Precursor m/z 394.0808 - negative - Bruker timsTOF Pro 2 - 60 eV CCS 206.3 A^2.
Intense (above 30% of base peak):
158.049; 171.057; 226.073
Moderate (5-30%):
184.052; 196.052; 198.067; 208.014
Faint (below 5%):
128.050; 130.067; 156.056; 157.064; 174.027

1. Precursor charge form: [M-H]-
2. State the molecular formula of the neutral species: C19H17N5OS2
3. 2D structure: n1nc[nH]c1Cc1ccc(C(=O)Nc2nc(-c3ccc(C)s3)c(C)s2)cc1
